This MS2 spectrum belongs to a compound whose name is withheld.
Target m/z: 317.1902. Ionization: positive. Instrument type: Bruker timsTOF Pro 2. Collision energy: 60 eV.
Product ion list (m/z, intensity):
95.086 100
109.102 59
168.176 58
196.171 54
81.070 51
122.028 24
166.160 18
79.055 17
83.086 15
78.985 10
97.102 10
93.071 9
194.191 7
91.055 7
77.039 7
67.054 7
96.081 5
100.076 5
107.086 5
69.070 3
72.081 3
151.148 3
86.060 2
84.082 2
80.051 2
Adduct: [M+H]+
Formula: C15H28N2O3S
Smiles: CC(NS(C)(=O)=O)C(=O)N1CCCC2(CCCCCC2)C1
